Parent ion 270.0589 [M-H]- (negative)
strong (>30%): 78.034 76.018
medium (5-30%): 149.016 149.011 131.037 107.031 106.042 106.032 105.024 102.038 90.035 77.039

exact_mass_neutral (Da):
271.0656
Which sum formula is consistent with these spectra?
C12H11F2NO4
Structure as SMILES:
O=C(Nc1ccc2c(c1)OC(F)(F)O2)C1CCCO1
Which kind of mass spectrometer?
Bruker timsTOF Pro 2
Collision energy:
60 eV
CCS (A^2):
156.1
